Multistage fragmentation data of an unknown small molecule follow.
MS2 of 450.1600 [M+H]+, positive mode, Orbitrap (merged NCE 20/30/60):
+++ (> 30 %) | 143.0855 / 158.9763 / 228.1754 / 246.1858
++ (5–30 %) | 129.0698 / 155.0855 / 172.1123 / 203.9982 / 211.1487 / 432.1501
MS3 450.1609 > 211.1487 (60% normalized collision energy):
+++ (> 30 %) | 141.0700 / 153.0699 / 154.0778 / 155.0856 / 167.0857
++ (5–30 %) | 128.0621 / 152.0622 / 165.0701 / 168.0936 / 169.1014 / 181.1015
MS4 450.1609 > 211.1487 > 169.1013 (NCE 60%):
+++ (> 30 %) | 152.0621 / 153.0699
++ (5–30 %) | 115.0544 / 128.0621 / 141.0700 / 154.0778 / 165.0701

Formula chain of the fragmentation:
C24H30Cl2NO3+ -(C8H11Cl2NO3)-> C16H19+ -(C3H6)-> C13H13+
FORMULA	C24H29Cl2NO3
CLASS	Organoheterocyclic compounds / Tetrahydroisoquinolines
NAME	Mevidalen
SMILES	CC1c2cccc(CCC(C)(C)O)c2CC(CO)N1C(=O)Cc1c(Cl)cccc1Cl
